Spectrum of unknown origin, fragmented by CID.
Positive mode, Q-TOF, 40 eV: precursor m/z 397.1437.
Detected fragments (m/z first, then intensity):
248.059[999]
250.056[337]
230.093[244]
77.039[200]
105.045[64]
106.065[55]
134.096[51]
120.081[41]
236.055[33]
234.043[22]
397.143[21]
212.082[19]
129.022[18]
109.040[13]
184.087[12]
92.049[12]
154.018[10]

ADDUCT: [M+H]+
FORMULA: C21H21ClN4O2
SMILES: Cc1cccc(C)c1NC(=O)CN(C)c1cnn(-c2ccccc2)c(=O)c1Cl
NAME: 2-[(5-chloro-6-oxo-1-phenyl-1,6-dihydropyridazin-4-yl)(methyl)amino]-N-(2,6-dimethylphenyl)acetamide
